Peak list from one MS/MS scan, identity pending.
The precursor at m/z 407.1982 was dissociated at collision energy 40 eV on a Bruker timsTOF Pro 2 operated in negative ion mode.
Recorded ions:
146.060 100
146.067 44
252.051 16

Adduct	[M+HCOO]-
Formula	C23H26N2O2
Smiles	CC1(c2ccccc2)CCC(NC(=O)C2CNC(=O)c3ccccc32)CC1
